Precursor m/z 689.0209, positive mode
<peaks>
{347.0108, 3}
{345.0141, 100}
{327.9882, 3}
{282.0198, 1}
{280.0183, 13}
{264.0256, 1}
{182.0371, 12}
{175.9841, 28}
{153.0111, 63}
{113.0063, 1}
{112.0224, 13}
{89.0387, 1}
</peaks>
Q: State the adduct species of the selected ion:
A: [2M+H]+
Q: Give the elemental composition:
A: C13H13ClN2O3S2
Q: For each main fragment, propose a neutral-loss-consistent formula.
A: 182.0371 C9H9ClNO+, 175.9841 C5H6NO2S2+, 112.0224 C5H6NS+
Q: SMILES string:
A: Cc1ccc(C(=O)NCc2ccc(S(N)(=O)=O)s2)c(Cl)c1
Q: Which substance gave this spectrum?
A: 2-chloro-4-methyl-N-[(5-sulfamoylthiophen-2-yl)methyl]benzamide
Q: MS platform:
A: Bruker timsTOF Pro 2
Q: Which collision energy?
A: stepped 20/40/60 eV
Q: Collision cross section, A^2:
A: 233.9
